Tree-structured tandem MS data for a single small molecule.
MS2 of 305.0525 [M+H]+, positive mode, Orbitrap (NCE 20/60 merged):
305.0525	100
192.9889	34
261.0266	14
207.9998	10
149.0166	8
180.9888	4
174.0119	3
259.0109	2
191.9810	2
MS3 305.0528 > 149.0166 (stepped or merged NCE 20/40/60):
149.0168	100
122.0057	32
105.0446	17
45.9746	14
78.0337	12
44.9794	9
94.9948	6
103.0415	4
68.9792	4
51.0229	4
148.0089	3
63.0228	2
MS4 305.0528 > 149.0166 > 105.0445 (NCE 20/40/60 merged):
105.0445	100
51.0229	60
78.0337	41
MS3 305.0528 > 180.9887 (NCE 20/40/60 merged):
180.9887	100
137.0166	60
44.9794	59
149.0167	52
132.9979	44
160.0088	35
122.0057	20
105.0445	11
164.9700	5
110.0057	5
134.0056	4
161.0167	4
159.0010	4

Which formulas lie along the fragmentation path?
C13H13N4OS2+ -(C6H8N2OS)-> C7H5N2S+ -(CS)-> C6H5N2+
Provide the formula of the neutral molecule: C13H12N4OS2. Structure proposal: c1cc2nsnc2cc1-c1csc(N2CCOCC2)n1.
